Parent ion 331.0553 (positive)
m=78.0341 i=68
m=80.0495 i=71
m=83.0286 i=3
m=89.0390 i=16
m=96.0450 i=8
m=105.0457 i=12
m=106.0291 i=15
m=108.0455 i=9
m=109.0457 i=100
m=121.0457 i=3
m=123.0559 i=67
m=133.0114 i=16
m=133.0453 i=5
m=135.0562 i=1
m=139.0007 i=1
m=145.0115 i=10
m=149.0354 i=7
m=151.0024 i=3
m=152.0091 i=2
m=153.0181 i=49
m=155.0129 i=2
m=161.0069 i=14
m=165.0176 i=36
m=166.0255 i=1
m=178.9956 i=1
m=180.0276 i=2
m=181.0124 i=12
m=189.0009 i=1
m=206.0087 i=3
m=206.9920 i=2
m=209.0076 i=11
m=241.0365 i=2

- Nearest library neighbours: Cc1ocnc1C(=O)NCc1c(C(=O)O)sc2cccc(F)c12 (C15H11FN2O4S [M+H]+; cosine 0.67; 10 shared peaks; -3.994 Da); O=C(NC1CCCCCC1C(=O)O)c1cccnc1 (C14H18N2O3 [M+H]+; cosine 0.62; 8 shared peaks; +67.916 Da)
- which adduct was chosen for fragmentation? [M+H]+
- Formulas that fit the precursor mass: C24H7FO (-0.2 ppm), C10H10F4N2O6 (+1.6 ppm), C16H11FN2O3S (+1.8 ppm), C10H12FN6O2PS (+4.9 ppm), C12H11FN2O8 (-5.8 ppm); 108 CHNOPSFCl formulas within 10 ppm
- Formula: C16H11FN2O3S
- Proposed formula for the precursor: C16H12FN2O3S+
- Peak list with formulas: 109.0457 C7H6F+; 80.0495 C5H6N+; 78.0341 C5H4N+
- Characteristic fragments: 109.0457 = fluorobenzyl
- Molecular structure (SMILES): O=C(NCc1c(C(=O)O)sc2cccc(F)c12)c1cccnc1
- Instrument: Bruker timsTOF Pro 2
- CE: 60 eV
- Collision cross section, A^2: 178.8
